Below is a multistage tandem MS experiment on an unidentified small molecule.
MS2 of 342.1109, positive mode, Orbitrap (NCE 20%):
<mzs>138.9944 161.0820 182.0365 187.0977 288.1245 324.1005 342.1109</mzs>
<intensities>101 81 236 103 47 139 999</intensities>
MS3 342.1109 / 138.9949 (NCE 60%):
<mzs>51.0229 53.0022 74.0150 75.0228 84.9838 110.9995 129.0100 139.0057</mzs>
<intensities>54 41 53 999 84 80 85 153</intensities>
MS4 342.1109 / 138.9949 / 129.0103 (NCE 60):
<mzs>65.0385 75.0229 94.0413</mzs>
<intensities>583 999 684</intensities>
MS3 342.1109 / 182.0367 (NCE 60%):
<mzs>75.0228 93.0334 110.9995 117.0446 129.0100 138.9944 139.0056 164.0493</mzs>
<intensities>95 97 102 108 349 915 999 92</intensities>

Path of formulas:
C17H17ClN5O+, minus C10H13N5 gives C7H4ClO+
C17H17ClN5O+, minus C8H8N4 gives C9H9ClNO+
{"adduct": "[M+H]+", "formula": "C17H16ClN5O", "smiles": "c1cccc(Cl)c1C(=O)NCCNc1cc(-n2cccc2)ncn1"}
